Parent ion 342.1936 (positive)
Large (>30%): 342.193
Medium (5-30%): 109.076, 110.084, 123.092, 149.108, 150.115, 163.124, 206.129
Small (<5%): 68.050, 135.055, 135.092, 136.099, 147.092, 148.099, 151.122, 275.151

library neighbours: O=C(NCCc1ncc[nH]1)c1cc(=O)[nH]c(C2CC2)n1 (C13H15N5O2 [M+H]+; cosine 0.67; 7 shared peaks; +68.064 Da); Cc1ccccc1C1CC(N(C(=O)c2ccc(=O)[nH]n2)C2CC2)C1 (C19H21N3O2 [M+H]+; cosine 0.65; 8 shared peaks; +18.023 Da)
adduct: [M+H]+
candidate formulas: C18H23N5O2 (+3.4 ppm), C14H29ClFN3O3 (-5.3 ppm), C15H33ClNO3P (-6.8 ppm), C23H23N3 (-8.4 ppm); 31 CHNOPSFCl formulas within 10 ppm
formula: C18H23N5O2
smiles: Cc1nc(C2CCCN(C(=O)c3cc(=O)[nH]c(C4CC4)n3)C2)[nH]c1C
instrument: Bruker timsTOF Pro 2
collision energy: stepped 20/40/60 eV
ccs: 185.9
